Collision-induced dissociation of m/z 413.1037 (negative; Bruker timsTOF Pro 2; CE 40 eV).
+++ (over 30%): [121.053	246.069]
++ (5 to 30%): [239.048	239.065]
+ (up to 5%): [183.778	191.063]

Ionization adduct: [M+HCOO]-
Propose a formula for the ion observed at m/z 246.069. C14H13ClNO-
Give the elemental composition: C18H22Cl2N2O2
How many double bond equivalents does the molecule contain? 8
Can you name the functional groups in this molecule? amide; benzene ring; aryl chloride
In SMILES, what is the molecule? CC(CC(N)=O)NC(=O)C1C(C=C(Cl)c2ccc(Cl)cc2)C1(C)C
